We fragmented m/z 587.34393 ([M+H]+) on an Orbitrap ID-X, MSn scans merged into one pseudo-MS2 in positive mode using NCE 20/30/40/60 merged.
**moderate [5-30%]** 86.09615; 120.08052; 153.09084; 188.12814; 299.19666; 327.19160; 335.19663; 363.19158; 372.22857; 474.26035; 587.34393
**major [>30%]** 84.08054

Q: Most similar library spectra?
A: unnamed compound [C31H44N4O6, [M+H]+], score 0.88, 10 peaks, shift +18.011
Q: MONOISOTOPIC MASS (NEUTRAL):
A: 586.3366
Q: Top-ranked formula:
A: C31H46N4O7
Q: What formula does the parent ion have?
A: C31H47N4O7+
Q: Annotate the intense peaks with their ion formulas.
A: 474.26035 C25H36N3O6+; 120.08052 C8H10N+; 86.09615 C5H12N+; 84.08054 C5H10N+
Q: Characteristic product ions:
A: 120.08052 = phenylalanine immonium, 86.09615 = leucine/isoleucine immonium, 84.08054 = tetrahydropyridinium (piperidine type)
Q: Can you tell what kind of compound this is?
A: Organic acids and derivatives > Carboxylic acids and derivatives > Amino acids, peptides, and analogues
Q: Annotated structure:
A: CCC(C)C1NC(=O)C(Cc2ccccc2)NC(=O)C(CCCCCC(=O)C(O)CO)NC(=O)C2CCCCN2C1=O
